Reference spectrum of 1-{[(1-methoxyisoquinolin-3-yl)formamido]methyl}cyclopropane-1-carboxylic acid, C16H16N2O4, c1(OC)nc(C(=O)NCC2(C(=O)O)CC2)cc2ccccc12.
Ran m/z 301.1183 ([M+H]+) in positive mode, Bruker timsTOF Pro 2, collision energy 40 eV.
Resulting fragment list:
Intense [above 30% of base peak]:
143.0375	158.0609
Moderate [5-30%]:
170.0484	176.0718	185.0720
Faint [below 5%]:
99.0447	115.0424	153.0455
